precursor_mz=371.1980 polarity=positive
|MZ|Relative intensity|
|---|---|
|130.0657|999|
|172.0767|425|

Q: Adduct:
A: [M+H]+
Q: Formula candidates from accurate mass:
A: C20H31ClO4 (-1.0 ppm), C21H32ClFS (+2.7 ppm), C21H26N2O4 (+4.0 ppm), C16H32F2N2OS2 (-4.6 ppm), C16H35ClN2OS2 (+7.5 ppm); 62 CHNOPSFCl formulas within 10 ppm
Q: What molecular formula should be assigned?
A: C21H26N2O4
Q: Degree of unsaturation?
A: 10
Q: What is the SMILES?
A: CC(=O)N1C=Cc2ccccc2C1CC(=O)N1CCCC(CCC(=O)O)C1
Q: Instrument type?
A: Bruker timsTOF Pro 2
Q: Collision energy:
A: stepped 20/40/60 eV
Q: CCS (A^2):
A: 185.5
